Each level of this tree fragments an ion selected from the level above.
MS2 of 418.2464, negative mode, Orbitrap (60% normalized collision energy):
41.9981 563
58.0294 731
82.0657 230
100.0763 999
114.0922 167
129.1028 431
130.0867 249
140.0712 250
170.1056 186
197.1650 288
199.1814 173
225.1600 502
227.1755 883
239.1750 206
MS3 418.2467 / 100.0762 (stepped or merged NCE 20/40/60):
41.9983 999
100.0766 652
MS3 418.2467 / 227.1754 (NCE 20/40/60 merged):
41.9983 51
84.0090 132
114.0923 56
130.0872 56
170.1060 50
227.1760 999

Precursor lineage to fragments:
C20H37ClN3O4-, minus C15H27ClN2O3 gives C5H10NO-
C20H37ClN3O4-, minus C8H14ClNO2 gives C12H23N2O2-
ADDUCT	[M+Cl]-
FORMULA	C20H37N3O4
SMILES	CCCCC(C=O)NC(=O)C(CC(C)C)NC(=O)C(CC(C)C)NC(C)=O
NAME	Calpain inhibitor I
